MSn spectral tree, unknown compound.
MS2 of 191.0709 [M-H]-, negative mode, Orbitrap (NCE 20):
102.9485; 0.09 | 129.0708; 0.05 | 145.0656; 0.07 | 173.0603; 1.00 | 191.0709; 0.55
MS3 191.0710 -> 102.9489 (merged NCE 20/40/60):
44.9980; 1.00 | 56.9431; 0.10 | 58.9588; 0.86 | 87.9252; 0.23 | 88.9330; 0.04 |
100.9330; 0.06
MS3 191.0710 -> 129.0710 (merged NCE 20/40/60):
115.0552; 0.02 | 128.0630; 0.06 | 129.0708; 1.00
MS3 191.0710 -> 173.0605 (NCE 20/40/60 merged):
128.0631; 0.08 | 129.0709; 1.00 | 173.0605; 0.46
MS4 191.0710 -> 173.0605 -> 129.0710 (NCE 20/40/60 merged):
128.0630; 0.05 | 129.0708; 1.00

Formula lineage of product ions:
C11H11O3- -(CH2O3)-> C10H9-
C11H11O3- -(H2O)-> C11H9O2- -(CO2)-> C10H9-
{"formula": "C11H12O3", "smiles": "O=C(O)C1(O)CCc2ccccc2C1", "name": "2-hydroxy-1,2,3,4-tetrahydronaphthalene-2-carboxylic acid"}
